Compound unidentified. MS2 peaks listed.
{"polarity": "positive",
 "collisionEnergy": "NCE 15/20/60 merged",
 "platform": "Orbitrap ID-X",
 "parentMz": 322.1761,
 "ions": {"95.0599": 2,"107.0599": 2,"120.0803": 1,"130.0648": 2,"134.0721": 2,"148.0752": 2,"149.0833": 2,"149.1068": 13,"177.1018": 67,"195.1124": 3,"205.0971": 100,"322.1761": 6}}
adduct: [M+H]+
formula: C16H23N3O4
smiles: CC(C)C(NC(=O)Cn1nc2c(cc1=O)CCCCC2)C(=O)O
